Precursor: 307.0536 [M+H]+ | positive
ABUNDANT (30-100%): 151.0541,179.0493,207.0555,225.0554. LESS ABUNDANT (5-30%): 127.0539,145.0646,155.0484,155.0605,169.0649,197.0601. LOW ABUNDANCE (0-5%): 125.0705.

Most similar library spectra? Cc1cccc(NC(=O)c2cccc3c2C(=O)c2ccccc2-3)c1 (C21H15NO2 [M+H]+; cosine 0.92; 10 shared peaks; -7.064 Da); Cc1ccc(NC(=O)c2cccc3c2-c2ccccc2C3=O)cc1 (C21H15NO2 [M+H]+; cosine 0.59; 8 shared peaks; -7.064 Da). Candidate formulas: C17H10N2O2S (+0.1 ppm), C10H15F4O2PS (-1.1 ppm), C9H18Cl2FN2O2P (-1.2 ppm), C13H13ClF2O4 (-2.4 ppm); 37 CHNOPSFCl formulas within 5 ppm. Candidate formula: C17H10N2O2S. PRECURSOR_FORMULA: C17H11N2O2S+. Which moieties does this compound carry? amide, ketone, benzene ring, thiazole. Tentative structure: O=C(Nc1nccs1)c1cccc2c1C(=O)c1ccccc1-2. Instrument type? Orbitrap ID-X. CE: NCE 60%.
